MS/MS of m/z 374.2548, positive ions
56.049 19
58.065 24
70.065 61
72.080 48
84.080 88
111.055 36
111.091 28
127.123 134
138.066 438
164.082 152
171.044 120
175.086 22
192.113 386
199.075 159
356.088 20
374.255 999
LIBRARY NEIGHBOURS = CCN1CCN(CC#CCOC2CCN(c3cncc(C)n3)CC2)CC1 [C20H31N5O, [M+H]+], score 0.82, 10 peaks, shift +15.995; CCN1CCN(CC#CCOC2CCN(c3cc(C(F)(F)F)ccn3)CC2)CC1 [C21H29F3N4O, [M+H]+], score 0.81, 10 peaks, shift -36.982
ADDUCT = [M+H]+
CANDIDATE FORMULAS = C20H31N5O2 (-0.7 ppm), C11H33FN9O2P (-1.0 ppm), C17H32FN5O3 (-3.7 ppm); 10 CHNOPSFCl formulas within 5 ppm
FORMULA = C20H31N5O2
FRAGMENTS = 192.113 C10H14N3O+; 164.082 C8H10N3O+; 138.066 C6H8N3O+
SMILES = CCN1CCN(CC#CCOC2CCN(c3nccn(C)c3=O)CC2)CC1
NAME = 3-(4-{[4-(4-ethylpiperazin-1-yl)but-2-yn-1-yl]oxy}piperidin-1-yl)-1-methyl-1,2-dihydropyrazin-2-one
INSTRUMENT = Orbitrap ID-X
COLLISION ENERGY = merged NCE 20/45/60
